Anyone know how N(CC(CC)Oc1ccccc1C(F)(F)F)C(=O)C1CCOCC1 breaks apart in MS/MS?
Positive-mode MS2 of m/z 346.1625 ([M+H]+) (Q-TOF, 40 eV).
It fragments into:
67.055:201[C5H7+] 72.082:209[C4H10N+] 85.066:999[C5H9O+] 97.066:33[C6H9O+] 112.076:38[C6H10NO+] 113.060:335[C6H9O2+] 114.092:44[C6H12NO+] 130.087:86[C6H12NO2+] 132.045:92 140.051:33 174.092:89 184.134:564[C10H18NO2+] 194.098:820
